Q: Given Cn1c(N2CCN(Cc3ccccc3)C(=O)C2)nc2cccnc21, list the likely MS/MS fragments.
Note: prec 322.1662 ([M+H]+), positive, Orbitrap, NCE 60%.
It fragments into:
65.0383 : 0.02; 91.0539 : 1.00 <C7H7+>; 161.0819 : 0.10 <C8H9N4+>; 175.0976 : 0.10 <C9H11N4+>.
